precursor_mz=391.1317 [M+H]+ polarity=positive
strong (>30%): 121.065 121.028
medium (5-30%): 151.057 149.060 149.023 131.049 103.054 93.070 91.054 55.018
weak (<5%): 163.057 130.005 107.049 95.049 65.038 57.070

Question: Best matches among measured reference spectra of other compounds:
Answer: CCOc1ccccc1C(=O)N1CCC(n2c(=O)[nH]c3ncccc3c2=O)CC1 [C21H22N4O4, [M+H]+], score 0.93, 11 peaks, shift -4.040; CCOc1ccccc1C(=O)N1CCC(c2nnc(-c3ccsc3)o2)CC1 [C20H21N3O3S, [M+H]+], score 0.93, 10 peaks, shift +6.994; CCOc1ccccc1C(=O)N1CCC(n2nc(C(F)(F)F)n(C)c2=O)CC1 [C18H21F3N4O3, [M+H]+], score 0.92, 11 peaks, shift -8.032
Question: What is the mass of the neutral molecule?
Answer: 390.1249
Question: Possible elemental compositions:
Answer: C19H22N2O5S (-1.3 ppm), C14H25F2O8P (-2.8 ppm), C20H23O6P (+3.1 ppm), C12H19F5N6OS (-4.4 ppm); 75 CHNOPSFCl formulas within 5 ppm
Question: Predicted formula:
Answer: C19H22N2O5S
Question: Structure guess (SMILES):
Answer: CCOc1ccccc1C(=O)Nc1cc(N2CCCS2(=O)=O)ccc1OC
Question: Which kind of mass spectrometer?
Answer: Orbitrap ID-X
Question: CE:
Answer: NCE 60%
